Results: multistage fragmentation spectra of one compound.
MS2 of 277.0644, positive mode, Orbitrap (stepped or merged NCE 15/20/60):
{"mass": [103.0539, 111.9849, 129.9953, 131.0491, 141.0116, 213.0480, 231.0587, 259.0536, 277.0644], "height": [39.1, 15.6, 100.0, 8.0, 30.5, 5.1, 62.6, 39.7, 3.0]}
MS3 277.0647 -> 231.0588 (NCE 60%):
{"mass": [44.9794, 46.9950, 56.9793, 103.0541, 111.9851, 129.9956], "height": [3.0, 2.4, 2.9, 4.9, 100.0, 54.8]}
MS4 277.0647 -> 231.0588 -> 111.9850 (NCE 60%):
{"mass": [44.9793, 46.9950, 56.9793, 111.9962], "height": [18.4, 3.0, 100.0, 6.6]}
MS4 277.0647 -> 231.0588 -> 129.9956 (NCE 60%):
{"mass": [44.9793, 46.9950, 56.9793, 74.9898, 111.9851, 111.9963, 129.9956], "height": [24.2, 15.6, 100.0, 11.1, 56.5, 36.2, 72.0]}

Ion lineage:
C13H13N2O3S+ -(CH2O2)-> C12H11N2OS+ -(C8H9N)-> C4H2NOS+
{"adduct": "[M+H]+", "formula": "C13H12N2O3S", "smiles": "C(=O)(NCC(C(=O)O)c1ccccc1)c1cscn1", "name": "2-phenyl-3-[(1,3-thiazol-4-yl)formamido]propanoic acid"}
